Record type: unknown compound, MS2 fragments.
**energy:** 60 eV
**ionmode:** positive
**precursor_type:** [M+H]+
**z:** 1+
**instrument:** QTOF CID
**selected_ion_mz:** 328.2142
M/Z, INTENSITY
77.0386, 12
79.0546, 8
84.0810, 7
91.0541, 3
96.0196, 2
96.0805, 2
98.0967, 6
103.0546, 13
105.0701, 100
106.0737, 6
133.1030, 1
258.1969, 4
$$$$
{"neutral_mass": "327.2059", "formula": "C18H25N5O", "rdbe": "9", "smiles": "Cc1ccccc1CCCN1CCCC(n2cnc(C(N)=O)n2)C1"}
